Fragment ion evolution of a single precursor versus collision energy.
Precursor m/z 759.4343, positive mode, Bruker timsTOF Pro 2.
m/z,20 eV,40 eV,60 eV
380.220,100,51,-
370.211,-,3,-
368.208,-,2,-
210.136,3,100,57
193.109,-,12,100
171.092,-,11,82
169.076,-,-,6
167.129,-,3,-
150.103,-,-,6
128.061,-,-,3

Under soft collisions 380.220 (C20H26N7O+) leads; under hard collisions 193.109 (C9H13N4O+) leads.
ADDUCT: [2M+H]+
FRAGMENTS: 380.220 C20H26N7O+, 210.136 C9H16N5O+, 193.109 C9H13N4O+, 171.092 C11H11N2+
FORMULA: C20H25N7O
SMILES: CC(NC(=O)N1CCC(c2nncn2C)CC1)c1ccc(-n2cccn2)cc1
